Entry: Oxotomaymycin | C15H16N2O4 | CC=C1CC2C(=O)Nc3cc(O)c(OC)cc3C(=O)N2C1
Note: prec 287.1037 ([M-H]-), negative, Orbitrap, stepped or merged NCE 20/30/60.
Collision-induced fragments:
mz:41.9982 int:5 CNO-
mz:108.0218 int:3 C6H4O2-
mz:120.0087 int:3 C6H2NO2-
mz:124.0401 int:3 C6H6NO2-
mz:150.0194 int:4 C7H4NO3-
mz:178.0139 int:2 C8H4NO4-
mz:244.0842 int:8 C13H12N2O3-
mz:272.0790 int:100 C14H12N2O4-
mz:287.1024 int:97 C15H15N2O4-
